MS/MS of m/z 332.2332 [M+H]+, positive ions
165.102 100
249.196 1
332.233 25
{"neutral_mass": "331.2260", "candidate_formulas": "C19H29N3O2 (-0.2 ppm), C9H27F2N9O2 (+1.0 ppm), C12H29N9S (-2.2 ppm), C12H26FN9O (+4.5 ppm); 7 CHNOPSFCl formulas within 5 ppm", "formula": "C19H29N3O2", "rdbe": "7", "groups": "amide, tertiary amine, piperidine, pyrrolidine", "smiles": "Cc1cc(C2CCCN2CC(=O)N2CCCC3CCCCC32)no1", "instrument": "Orbitrap ID-X", "collision_energy": "NCE 20"}
